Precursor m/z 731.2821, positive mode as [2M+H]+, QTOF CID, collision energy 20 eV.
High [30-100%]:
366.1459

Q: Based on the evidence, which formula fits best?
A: C20H19N3O4
Q: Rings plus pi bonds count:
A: 13
